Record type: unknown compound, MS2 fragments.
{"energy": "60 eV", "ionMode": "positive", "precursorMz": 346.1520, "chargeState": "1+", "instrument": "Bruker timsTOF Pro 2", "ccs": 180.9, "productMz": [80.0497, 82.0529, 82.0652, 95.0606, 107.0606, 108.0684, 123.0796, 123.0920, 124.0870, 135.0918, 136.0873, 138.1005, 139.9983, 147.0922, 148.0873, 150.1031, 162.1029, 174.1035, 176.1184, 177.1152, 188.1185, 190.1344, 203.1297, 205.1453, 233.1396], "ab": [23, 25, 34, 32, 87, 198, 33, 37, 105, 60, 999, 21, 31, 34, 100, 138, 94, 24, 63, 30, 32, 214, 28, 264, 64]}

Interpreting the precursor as [M+H]+ gives M = 346.1520 - 1.0073, i.e. 345.1447 Da.
55 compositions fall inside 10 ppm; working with C16H19N5O4 (+3.0 ppm; RDBE 10).
Proposed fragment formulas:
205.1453 C11H17N4+, loss of C5H3NO4
190.1344 C11H16N3+, loss of C5H4N2O4
150.1031 C8H12N3+, loss of C8H8N2O4
148.0873 C8H10N3+, loss of C8H10N2O4
136.0873 C7H10N3+, loss of C9H10N2O4
124.0870 C6H10N3+, loss of C10H10N2O4
108.0684 C6H8N2+, loss of C10H12N3O4
The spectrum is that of N-[1-(2,6-dimethylpyrimidin-4-yl)piperidin-4-yl]-5-nitrofuran-2-carboxamide, C16H19N5O4, SMILES o1c(C(=O)NC2CCN(c3cc(C)nc(C)n3)CC2)ccc1[N+](=O)[O-].
